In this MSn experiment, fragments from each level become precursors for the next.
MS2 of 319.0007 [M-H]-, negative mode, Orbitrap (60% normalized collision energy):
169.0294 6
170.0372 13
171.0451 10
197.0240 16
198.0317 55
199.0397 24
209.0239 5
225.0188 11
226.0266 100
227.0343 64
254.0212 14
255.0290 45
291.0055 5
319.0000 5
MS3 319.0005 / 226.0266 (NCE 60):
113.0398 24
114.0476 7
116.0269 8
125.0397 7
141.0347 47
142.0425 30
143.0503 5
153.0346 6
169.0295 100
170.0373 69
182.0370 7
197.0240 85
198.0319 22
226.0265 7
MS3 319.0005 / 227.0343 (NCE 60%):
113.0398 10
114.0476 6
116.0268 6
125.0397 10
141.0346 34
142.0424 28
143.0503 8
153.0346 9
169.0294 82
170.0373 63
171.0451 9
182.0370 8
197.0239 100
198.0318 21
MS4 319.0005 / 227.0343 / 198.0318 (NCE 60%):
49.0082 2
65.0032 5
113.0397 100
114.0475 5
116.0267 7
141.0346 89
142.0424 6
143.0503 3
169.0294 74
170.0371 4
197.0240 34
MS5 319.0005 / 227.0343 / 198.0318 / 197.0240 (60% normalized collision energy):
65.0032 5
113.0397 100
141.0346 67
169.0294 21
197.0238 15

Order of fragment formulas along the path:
C15H8ClO6-, minus C2H2ClO2 gives C13H6O4-
C15H8ClO6-, minus C2HClO2 gives C13H7O4-, minus CHO gives C12H6O3-, minus H gives C12H5O3-
Which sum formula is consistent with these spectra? C15H9ClO6. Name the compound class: Benzenoids > Anthracenes > Anthraquinones. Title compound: 2-Chloro-1,3,8-trihydroxy-6-(hydroxymethyl)anthraquinone. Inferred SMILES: O=C1c2cc(CO)cc(O)c2C(=O)c2c1cc(O)c(Cl)c2O.
